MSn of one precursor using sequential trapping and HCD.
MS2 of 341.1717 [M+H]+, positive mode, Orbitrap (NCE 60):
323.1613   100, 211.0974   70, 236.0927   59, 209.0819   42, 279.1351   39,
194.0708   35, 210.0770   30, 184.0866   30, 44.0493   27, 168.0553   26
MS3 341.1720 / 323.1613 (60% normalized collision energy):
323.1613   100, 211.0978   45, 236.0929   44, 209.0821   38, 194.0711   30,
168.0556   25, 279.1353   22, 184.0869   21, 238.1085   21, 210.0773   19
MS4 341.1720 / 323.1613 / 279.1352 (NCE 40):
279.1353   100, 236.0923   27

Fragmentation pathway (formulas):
C17H21N6O2+, minus H2O gives C17H19N6O+, minus C2H4O gives C15H15N6+
1. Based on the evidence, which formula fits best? C17H20N6O2
2. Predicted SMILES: C1COCCN1c1nc(NCCO)nc2c1cnn2-c1ccccc1
